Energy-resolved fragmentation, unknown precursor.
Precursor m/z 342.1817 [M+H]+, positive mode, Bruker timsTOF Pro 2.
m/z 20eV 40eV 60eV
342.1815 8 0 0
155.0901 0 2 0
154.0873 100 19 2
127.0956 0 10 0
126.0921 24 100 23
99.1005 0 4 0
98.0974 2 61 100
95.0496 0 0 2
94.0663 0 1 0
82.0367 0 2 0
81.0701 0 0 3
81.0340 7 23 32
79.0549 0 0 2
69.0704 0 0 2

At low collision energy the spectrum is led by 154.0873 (C8H12NO2+); at high energy, 98.0974 (C6H12N+) takes over.
Q: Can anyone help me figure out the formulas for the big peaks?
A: 154.0873 C8H12NO2+; 126.0921 C7H12NO+; 98.0974 C6H12N+; 81.0340 C5H5O+
Q: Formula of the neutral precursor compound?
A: C19H23N3O3
Q: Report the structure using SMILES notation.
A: N(Cc1cccnc1)(Cc1ccco1)C(=O)CN1CCCCCC1=O
Q: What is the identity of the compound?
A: N-[(furan-2-yl)methyl]-2-(2-oxoazepan-1-yl)-N-[(pyridin-3-yl)methyl]acetamide
